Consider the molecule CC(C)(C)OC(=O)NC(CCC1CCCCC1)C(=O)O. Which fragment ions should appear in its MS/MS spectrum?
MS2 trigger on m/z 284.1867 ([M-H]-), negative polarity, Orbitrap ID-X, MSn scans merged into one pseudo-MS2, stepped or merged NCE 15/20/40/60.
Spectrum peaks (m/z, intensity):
>30%	210.1132 136.1132 41.9984
5-30%	167.1077 134.0977 52.0192
<5%	138.1289
